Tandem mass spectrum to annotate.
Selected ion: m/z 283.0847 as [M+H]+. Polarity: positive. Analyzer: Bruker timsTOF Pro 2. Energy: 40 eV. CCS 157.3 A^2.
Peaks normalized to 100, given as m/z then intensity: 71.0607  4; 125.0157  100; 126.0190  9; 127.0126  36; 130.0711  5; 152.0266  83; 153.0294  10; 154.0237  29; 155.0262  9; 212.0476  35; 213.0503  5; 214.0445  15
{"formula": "C13H15ClN2O3", "smiles": "N1CCN(CC(=O)OC)C(c2ccccc2Cl)C1=O", "name": "methyl 2-[2-(2-chlorophenyl)-3-oxopiperazin-1-yl]acetate"}
